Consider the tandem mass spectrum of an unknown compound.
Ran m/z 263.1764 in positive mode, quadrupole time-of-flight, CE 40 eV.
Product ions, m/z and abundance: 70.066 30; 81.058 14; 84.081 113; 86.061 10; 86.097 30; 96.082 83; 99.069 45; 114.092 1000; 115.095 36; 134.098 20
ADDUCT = [M+H]+
NEUTRAL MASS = 262.1681
PRECURSOR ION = C15H23N2O2+
FRAGMENTS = 114.092 C6H12NO+; 96.082 C6H10N+; 84.081 C5H10N+
FORMULA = C15H22N2O2
RDBE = 6
GROUPS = amide, tertiary amine, benzene ring, morpholine
SMILES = CCc1cccc(NC(=O)CN2CCOC(C)C2)c1
